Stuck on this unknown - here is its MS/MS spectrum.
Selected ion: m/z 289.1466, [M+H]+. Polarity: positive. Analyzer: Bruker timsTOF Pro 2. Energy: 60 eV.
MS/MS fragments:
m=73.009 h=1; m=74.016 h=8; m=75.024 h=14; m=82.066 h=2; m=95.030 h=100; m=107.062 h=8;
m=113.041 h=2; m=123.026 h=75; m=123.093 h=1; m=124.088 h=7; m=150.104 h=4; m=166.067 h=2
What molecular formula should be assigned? C15H17FN4O. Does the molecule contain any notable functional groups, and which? amide, aniline nitrogen, benzene ring, pyrimidine, aryl fluoride. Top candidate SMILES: Cc1cc(C)nc(NCCNC(=O)c2ccc(F)cc2)n1.
